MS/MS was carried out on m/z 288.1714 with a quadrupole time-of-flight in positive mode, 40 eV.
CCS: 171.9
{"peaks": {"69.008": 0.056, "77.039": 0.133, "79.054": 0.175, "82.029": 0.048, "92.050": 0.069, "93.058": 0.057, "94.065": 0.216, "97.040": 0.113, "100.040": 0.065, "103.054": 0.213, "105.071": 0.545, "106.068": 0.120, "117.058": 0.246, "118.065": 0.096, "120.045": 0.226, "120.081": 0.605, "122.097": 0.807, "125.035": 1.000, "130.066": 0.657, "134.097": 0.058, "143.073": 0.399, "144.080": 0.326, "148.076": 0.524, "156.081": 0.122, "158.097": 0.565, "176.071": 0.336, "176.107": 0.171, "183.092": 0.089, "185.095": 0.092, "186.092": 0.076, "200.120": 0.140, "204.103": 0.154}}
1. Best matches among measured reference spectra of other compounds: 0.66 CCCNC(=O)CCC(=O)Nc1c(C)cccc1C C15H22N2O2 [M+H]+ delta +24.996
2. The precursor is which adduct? [M+H]+
3. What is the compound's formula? C16H21N3O2
4. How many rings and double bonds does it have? 8
5. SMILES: CCc1ccccc1NC(=O)CCc1nc(C(C)C)no1
